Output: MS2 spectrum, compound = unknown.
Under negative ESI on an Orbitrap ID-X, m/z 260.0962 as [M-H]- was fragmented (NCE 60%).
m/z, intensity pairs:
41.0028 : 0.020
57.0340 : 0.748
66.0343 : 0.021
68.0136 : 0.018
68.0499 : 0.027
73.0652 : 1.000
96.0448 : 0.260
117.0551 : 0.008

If [M-H]- is correct, the neutral compound is 260.0962 + 1.0073 = 261.1035 Da.
Of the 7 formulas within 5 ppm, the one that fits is C11H19NO4S (0.0 ppm, RDBE 3).
Subformula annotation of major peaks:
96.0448 C5H6NO-, loss of C6H12O3S
73.0652 C4H9O-, loss of C7H9NO3S
57.0340 C3H5O-, loss of C8H13NO3S
Bond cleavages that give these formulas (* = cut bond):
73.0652 *OC(C)(C)C
The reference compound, CC(C)(C)OC(=O)N1CSC(C)(C)C1C(=O)O, has the formula C11H19NO4S.
What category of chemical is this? Carboxylic acids and derivatives
